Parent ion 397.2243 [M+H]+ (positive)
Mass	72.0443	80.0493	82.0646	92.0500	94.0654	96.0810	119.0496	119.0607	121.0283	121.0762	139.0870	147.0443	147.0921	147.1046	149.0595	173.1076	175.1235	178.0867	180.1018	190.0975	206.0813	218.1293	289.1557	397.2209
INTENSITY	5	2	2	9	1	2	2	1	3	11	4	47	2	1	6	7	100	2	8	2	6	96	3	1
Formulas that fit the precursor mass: C22H28N4O3 (+2.2 ppm), C16H29N8O2P (+4.8 ppm), C17H28F4N4O2 (+5.5 ppm), C18H24N10O (+9.0 ppm), C16H33FN4O4S (-9.2 ppm); 63 CHNOPSFCl formulas within 10 ppm. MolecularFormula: C22H28N4O3. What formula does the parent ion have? C22H29N4O3+. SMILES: CN(CC1COc2ccccc2O1)C(=O)NC1CCN(Cc2ccncc2)CC1. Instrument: Bruker timsTOF Pro 2. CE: 40 eV. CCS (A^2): 190.8.
